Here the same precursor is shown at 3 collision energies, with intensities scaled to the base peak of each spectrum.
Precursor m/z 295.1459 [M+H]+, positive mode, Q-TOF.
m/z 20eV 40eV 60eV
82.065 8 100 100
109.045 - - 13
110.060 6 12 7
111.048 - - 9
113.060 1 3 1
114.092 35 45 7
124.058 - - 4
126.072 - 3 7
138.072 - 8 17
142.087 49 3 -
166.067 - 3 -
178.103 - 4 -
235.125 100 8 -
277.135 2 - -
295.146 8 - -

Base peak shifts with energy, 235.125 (C13H16FN2O+) first, then 82.065 (C5H8N+) at the top of the ramp.
1. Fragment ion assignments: 235.125 C13H16FN2O+, 142.087 C7H12NO2+, 138.072 C8H9FN+, 114.092 C6H12NO+, 110.060 C6H8NO+, 109.045 C7H6F+, 82.065 C5H8N+
2. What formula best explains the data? C15H19FN2O3
3. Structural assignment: COC(=O)C1(NCC(=O)Nc2ccc(C)c(F)c2)CCC1
